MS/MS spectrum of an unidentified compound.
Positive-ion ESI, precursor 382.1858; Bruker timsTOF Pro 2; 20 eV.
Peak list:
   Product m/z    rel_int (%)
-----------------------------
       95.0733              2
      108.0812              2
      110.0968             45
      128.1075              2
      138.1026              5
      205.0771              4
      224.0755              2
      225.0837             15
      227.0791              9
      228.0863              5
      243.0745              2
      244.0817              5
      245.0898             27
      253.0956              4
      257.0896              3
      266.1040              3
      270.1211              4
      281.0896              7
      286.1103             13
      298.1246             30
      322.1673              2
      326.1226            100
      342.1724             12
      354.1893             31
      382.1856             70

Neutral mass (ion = [M+H]+): 382.1858 - 1.0073 = 381.1785 Da.
Taking C18H22F3N5O from the 61 candidates at 10 ppm (+2.3 ppm error, RDBE 9).
What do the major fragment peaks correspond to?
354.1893 C17H23F3N5+, loss of carbon monoxide (CO)
326.1226 C14H15F3N5O+, loss of butene (C4H8)
286.1103 C14H13FN5O+, loss of C4H10F2
245.0898 C11H12F3N2O+, loss of C7H11N3
225.0837 C11H11F2N2O+, loss of C7H12FN3
Structural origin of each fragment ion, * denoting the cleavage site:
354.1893 *NCCN(Cc1cn(C(C)(C)C)nn1)C(*)c1ccccc1C(F)(F)F
326.1226 *n1cc(CN2CCNC(=O)C2c2ccccc2C(F)(F)F)nn1
245.0898 *N1CCNC(=O)C1c1ccccc1C(F)(F)F
Identified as n1nc(CN2CCNC(=O)C2c2ccccc2C(F)(F)F)cn1C(C)(C)C (molecular formula C18H22F3N5O).
